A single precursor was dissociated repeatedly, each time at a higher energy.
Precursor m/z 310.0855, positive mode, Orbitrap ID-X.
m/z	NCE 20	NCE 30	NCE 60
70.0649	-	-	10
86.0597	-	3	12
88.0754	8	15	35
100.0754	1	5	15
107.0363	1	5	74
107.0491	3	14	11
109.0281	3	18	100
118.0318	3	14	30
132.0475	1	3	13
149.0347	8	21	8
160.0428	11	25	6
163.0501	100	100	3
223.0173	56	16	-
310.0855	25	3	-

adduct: [M+H]+
fragments: 223.0173 C9H7N2O3S+, 160.0428 C6H10NO2S+, 149.0347 C7H5N2O2+, 132.0475 C5H10NOS+, 118.0318 C4H8NOS+, 109.0281 C6H5O2+, 100.0754 C5H10NO+, 88.0754 C4H10NO+
formula: C13H15N3O4S
smiles: S(CC(=O)N1CCOCC1)c1nnc(-c2ccoc2C)o1
